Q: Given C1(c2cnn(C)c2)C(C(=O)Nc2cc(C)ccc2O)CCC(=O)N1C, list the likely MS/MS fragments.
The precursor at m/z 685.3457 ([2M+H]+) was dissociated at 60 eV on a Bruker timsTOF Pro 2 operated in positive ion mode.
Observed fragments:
121.077 2 C7H9N2+
124.087 2 C6H10N3+
147.056 6 C8H7N2O+
161.073 2
163.089 2 C9H11N2O+
178.098 37 C9H12N3O+
189.067 19 C10H9N2O2+
192.114 17 C10H14N3O+
220.109 100 C11H14N3O2+
312.135 2 C17H18N3O3+
CCS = 262.1
